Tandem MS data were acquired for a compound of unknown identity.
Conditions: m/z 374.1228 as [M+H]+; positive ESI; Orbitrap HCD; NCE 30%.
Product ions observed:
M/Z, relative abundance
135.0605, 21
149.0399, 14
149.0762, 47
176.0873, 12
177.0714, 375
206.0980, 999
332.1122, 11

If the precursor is [M+H]+, then M = 374.1228 - 1.0073 = 373.1155 Da.
Of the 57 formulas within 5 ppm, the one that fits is C20H20FNO3S (+2.0 ppm, RDBE 11).
Identify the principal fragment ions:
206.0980 C12H13FNO+, loss of C8H8O2S
177.0714 C11H10FO+, loss of C9H11NO2S
149.0762 C10H10F+, loss of C10H11NO3S
Result: Prasugrel | C20H20FNO3S | CC(=O)Oc1cc2c(s1)CCN(C(C(=O)C1CC1)c1ccccc1F)C2
What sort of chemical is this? Organoheterocyclic compounds > Thienopyridines
